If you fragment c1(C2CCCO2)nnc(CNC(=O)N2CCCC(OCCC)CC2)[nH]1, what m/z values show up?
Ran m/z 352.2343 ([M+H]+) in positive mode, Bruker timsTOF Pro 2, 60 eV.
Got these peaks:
**over 30%** 134.0721 [C7H8N3+], 98.0968 [C6H12N+], 88.0396
**5 to 30%** 96.0449 [C5H6NO+], 152.0825 [C7H10N3O+], 122.0716 [C6H8N3+], 81.0703 [C6H9+], 108.0560 [C5H6N3+], 96.0558 [C4H6N3+], 142.0869 [C7H12NO2+], 77.0393 [C6H5+], 79.0543 [C6H7+], 106.0657 [C7H8N+], 177.0771 [C8H9N4O+], 96.0812 [C6H10N+], 82.0405 [C3H4N3+]
